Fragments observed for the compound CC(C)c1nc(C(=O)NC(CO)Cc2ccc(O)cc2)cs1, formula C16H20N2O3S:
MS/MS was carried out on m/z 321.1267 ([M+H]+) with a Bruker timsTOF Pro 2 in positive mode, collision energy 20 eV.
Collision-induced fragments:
strong (>30%): 107.050 [C7H7O+] 154.033 [C7H8NOS+] 303.116 [C16H19N2O2S+] 321.127 [C16H21N2O3S+]
medium (5-30%): 133.065 [C9H9O+] 150.092 [C9H12NO+] 171.059 [C7H11N2OS+] 197.075 [C9H13N2OS+]
weak (<5%): 304.101 [C16H18NO3S+]
Collision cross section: 174.0
